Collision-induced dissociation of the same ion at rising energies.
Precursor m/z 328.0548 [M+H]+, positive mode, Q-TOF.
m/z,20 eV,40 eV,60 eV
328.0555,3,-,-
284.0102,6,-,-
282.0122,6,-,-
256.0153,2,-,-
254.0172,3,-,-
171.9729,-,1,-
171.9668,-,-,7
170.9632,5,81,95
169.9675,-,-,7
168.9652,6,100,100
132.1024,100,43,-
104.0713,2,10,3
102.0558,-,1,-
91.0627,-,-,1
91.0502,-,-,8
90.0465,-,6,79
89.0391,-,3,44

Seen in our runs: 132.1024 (C6H14NO2+) tops the low-energy scan, 168.9652 (C7H6Br+) tops the high-energy scan.
Formula	C14H18BrNO3
Smiles	CCOC(=O)CN(CC)C(=O)Cc1ccc(Br)cc1
